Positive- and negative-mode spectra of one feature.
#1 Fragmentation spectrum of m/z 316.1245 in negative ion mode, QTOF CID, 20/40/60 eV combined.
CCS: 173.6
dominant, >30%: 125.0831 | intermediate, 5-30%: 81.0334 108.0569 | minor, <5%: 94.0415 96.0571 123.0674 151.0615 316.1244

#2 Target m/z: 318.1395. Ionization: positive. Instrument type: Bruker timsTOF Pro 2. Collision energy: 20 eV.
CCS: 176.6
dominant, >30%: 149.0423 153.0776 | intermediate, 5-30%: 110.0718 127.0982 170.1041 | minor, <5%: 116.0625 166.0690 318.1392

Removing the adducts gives 317.1318 from 316.1245 as [M-H]-; 317.1322 from 318.1395 as [M+H]+.
{"formula": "C15H19N5OS", "fragments": "from the [M+H]+ precursor, 170.1041 C6H12N5O+; 153.0776 C6H9N4O+; 149.0423 C9H9S+; 127.0982 C5H11N4+; 110.0718 C5H8N3+", "smiles": "O=C(NCCCc1nc[nH]n1)NC1CCSc2ccccc21", "name": "1-(3,4-dihydro-2H-1-benzothiopyran-4-yl)-3-[3-(1H-1,2,4-triazol-3-yl)propyl]urea"}
